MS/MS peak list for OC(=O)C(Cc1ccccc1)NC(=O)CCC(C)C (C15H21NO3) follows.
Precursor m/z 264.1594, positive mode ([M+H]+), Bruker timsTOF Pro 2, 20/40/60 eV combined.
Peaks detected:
ProductMz | 71.0855 | 79.0551 | 81.0703 | 91.0543 | 103.0549 | 120.0816 | 135.0440 | 166.0866
Abundance | 2 | 3 | 7 | 5 | 16 | 100 | 2 | 41
ann | C5H11+ | C6H7+ | C6H9+ | C7H7+ | C8H7+ | C8H10N+ | C8H7O2+ | C9H12NO2+
